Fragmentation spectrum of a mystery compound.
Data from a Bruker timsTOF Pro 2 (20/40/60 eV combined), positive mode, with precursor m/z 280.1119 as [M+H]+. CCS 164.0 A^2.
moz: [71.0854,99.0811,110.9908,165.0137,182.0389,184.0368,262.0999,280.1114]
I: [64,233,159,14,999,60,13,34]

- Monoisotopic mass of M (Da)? 279.1041
- Which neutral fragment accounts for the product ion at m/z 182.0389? C6H10O
- Provide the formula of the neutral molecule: C13H17N3O2S
- double_bond_equivalents: 7
- Structure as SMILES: CC(C)(C)CC(=O)NCc1noc(-c2cccs2)n1
